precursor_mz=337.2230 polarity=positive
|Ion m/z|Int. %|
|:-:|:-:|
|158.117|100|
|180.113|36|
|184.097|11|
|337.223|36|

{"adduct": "[M+H]+", "candidate_formulas": "C17H28N4O3 (-1.2 ppm), C12H29ClN8O (+1.3 ppm), C10H25FN10O2 (+3.3 ppm), C17H31ClF2N2 (+4.0 ppm); 10 CHNOPSFCl formulas within 5 ppm", "formula": "C17H28N4O3", "precursor_ion": "C17H29N4O3+", "fragments": "184.097 C9H14NO3+, 180.113 C9H14N3O+, 158.117 C8H16NO2+", "groups": "urea, morpholine, pyrazole", "smiles": "CCCCn1ncc(NC(=O)N2CCOCC2C2CCCO2)c1C", "instrument": "Orbitrap ID-X", "collision_energy": "20% (normalized)"}
